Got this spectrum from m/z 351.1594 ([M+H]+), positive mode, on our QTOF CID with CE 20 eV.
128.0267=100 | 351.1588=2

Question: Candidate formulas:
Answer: C10H22F4N6OS (+2.7 ppm), C17H23ClN4O2 (+3.3 ppm), C17H22F4O3 (+4.6 ppm), C15H27FN2O2S2 (+6.6 ppm); 67 CHNOPSFCl formulas within 10 ppm
Question: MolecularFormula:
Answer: C17H23ClN4O2
Question: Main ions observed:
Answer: 128.0267 C6H7ClN+
Question: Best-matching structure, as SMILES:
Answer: CCn1ccnc1C1OCCC1C(=O)N(C)Cc1cc(Cl)cn1C
